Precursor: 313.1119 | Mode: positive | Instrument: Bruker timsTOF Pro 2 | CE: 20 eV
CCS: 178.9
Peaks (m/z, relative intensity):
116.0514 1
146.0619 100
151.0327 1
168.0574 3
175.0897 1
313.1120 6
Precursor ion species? [M+H]+. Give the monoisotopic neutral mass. 312.1041. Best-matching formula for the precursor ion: C15H19ClFN2O2+. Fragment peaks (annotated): 168.0574 C9H11ClN+; 146.0619 C6H9FNO2+. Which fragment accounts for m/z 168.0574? C9H11ClN+. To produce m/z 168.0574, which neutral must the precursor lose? C6H8FNO2. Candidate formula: C15H18ClFN2O2. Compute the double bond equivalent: 7. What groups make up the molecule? alcohol; urea; benzene ring; pyrrolidine; aryl chloride. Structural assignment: O=C(NC1CC1c1ccc(Cl)cc1)N1CCC(F)(CO)C1.
